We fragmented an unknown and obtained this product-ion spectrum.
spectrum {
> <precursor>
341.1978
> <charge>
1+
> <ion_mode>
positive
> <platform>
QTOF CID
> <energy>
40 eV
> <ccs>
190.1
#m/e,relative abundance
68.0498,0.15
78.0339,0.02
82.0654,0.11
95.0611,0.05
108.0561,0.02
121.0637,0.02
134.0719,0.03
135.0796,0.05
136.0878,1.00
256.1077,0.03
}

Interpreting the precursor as [M+H]+ gives M = 341.1978 - 1.0073, i.e. 340.1905 Da.
Accurate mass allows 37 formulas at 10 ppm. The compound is C19H24N4O2 (+1.8 ppm, 10 rings plus double bonds).
Sub-formulas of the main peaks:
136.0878 C7H10N3+, loss of C12H15NO2
82.0654 C5H8N+, loss of C14H17N3O2
68.0498 C4H6N+, loss of C15H19N3O2
Matched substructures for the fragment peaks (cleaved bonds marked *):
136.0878 *Cc1nnc(C2CC2)n1C
82.0654 *NC1CCCC1
Everything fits Cn1c(COc2ccccc2C(=O)NC2CCCC2)nnc1C1CC1, a C19H24N4O2 molecule.
